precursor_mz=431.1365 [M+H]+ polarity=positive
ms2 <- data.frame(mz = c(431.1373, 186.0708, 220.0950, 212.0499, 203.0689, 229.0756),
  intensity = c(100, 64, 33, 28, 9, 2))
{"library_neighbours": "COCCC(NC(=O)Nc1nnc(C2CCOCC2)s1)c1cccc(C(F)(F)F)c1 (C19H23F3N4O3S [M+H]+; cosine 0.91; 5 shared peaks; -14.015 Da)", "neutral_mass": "430.1286", "candidate_formulas": "C12H27Cl2F3N6OS (-0.9 ppm), C18H21F3N4O3S (+1.3 ppm), C24H22N4S2 (+1.5 ppm), C12H23FN6O8S (+2.4 ppm), C27H18N4S (+9.3 ppm); 240 CHNOPSFCl formulas within 10 ppm", "formula": "C18H21F3N4O3S", "fragments": "220.0950 C10H13F3NO+; 203.0689 C10H10F3O+", "groups": "methoxy, urea, benzene ring, trifluoromethyl", "smiles": "COCC(NC(=O)Nc1nnc(C2CCOCC2)s1)c1cccc(C(F)(F)F)c1", "instrument": "Bruker timsTOF Pro 2", "collision_energy": "20 eV", "ccs": "203.7"}
